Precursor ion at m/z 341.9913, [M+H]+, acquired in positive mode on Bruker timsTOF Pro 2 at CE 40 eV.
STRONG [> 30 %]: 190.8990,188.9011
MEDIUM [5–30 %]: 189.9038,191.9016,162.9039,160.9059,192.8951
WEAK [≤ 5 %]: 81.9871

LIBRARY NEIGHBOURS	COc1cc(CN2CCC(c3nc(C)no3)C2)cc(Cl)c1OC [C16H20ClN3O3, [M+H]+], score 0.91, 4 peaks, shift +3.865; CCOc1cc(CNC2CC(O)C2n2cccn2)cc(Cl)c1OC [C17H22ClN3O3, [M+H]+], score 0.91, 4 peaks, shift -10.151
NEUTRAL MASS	340.9834
FORMULA	C12H12BrN3O2S
FRAGMENTS	188.9011 C5H2BrOS+; 160.9059 C4H2BrS+; 81.9871 C4H2S+
SMILES	Cc1nc(C2CCCN2C(=O)c2csc(Br)c2)no1
